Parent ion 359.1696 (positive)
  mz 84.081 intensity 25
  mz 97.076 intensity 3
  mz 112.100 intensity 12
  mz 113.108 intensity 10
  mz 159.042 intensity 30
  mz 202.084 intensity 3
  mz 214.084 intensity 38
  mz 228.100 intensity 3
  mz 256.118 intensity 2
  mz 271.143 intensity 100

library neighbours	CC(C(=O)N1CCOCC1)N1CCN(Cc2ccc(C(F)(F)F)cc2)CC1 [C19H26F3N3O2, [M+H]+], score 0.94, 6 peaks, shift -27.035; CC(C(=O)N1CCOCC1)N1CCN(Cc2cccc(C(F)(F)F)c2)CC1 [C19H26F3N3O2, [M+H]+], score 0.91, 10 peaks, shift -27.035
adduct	[M+H]+
formula	C16H21F3N4O2
fragments	271.143 C14H18F3N2+; 214.084 C11H11F3N+; 159.042 C8H6F3+
smiles	C(c1ccc(C(F)(F)F)cc1)N1CCN(C(C)C(=O)NC(N)=O)CC1
instrument	Bruker timsTOF Pro 2
collision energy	40 eV
ccs	187.6
